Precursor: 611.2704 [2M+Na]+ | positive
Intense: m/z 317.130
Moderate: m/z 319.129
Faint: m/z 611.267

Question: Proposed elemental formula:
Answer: C15H22N2O2S
Question: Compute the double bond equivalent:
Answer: 6
Question: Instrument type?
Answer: Bruker timsTOF Pro 2
Question: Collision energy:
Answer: 20 eV
Question: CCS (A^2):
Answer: 241.0
